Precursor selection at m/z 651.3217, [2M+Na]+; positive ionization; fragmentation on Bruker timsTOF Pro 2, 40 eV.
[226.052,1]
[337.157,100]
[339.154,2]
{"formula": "C15H26N2O3S", "groups": "sulfone, urea, pyrrolidine", "name": "N-(2-cyclobutylmethanesulfonylethyl)-octahydrocyclopenta[c]pyrrole-2-carboxamide", "smiles": "O=C(NCCS(=O)(=O)CC1CCC1)N1CC2CCCC2C1"}
